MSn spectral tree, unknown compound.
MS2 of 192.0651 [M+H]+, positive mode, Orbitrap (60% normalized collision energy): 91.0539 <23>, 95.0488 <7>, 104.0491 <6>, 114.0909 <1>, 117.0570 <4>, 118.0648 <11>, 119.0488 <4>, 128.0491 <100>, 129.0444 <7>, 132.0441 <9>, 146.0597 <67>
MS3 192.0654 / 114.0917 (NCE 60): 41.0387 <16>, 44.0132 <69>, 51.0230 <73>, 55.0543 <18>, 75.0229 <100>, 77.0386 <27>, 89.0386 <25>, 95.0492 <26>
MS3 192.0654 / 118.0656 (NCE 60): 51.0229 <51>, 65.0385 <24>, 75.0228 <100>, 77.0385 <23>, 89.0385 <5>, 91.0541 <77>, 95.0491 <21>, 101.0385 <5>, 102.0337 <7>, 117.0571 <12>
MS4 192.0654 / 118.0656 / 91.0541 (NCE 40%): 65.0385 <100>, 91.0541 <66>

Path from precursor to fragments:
C10H10NO3+, minus C2H2O3 gives C8H8N+, minus CHN gives C7H7+
- Formula: C10H9NO3
- Class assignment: Organoheterocyclic compounds > Quinolines and derivatives
- Structure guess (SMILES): O=C1CC(C(=O)O)c2ccccc2N1
